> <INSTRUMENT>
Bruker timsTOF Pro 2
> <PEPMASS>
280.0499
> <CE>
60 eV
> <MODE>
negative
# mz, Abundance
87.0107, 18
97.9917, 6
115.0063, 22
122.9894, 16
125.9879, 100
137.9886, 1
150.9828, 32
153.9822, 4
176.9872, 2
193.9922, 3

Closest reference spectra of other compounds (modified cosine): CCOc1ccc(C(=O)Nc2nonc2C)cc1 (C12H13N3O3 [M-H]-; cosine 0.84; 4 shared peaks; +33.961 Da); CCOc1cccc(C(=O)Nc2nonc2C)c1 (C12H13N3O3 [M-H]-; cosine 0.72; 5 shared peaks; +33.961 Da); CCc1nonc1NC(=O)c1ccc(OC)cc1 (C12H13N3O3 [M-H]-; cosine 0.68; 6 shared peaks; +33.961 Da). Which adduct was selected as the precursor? [M-H]-. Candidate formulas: C9H15NO7S (+0.9 ppm), C12H12ClN3O3 (+1.6 ppm), C7H13Cl2N7O (+4.7 ppm), C8H10F3N5OS (+4.8 ppm), C7H12FN5O4S (-7.9 ppm); 39 CHNOPSFCl formulas within 10 ppm. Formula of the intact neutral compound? C12H12ClN3O3. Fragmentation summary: 150.9828 C7H2ClNO-, 122.9894 C6H2ClN-. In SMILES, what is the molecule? CCc1nonc1NC(=O)c1ccc(OC)c(Cl)c1.
